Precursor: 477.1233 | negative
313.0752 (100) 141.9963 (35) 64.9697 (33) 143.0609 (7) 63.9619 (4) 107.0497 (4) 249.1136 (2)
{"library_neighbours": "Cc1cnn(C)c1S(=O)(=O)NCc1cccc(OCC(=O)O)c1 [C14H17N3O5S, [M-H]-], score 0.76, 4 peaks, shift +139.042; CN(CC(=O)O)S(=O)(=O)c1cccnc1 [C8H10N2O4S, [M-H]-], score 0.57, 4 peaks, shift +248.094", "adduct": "[M-H]-", "neutral_mass": "478.1311", "formula": "C24H22N4O5S", "fragments": "313.0752 C15H13N4O2S-; 141.9963 C5H4NO2S-; 107.0497 C7H7O-; 64.9697 HO2S-; 63.9619 O2S-", "class": "Pyrazoles", "smiles": "C(c1cccc(OCC(=O)O)c1)N(Cc1ccc(-n2cccn2)cc1)S(=O)(=O)c1cccnc1", "name": "Taprenepag", "instrument": "Orbitrap ID-X", "collision_energy": "60% (normalized)"}
